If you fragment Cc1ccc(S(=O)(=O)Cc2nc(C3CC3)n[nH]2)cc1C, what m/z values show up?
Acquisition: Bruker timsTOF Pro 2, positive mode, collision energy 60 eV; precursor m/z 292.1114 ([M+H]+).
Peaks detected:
68.050 0.42; 77.039 0.09; 79.054 0.11; 81.045 0.07; 91.055 0.26; 94.066 0.10; 95.049 0.17; 103.055 0.07; 105.071 0.15; 108.056 0.06; 122.072 0.08; 123.080 1.00
CCS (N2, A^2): 172.1
